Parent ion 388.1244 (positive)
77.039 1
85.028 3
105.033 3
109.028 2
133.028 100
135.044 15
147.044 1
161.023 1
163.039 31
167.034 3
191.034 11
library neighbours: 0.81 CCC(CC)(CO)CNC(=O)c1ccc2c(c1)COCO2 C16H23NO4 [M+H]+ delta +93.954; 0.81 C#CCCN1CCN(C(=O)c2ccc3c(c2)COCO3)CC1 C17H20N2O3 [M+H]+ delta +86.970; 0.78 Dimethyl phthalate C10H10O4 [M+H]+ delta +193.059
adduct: [M+NH4]+
candidate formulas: C16H18O10 (+1.6 ppm), C15H22ClF2O4P (-1.8 ppm), C10H20ClN6O5P (-4.2 ppm), C10H20F2O12 (-4.6 ppm); 71 CHNOPSFCl formulas within 5 ppm
formula: C16H18O10
fragments: 163.039 C9H7O3+, 135.044 C8H7O2+, 133.028 C8H5O2+
smiles: O=C(O)C=Cc1cc2c(cc1OC1OC(CO)C(O)C(O)C1O)OCO2
name: Thyrsifloside
instrument: Orbitrap ID-X
collision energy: 60% (normalized)
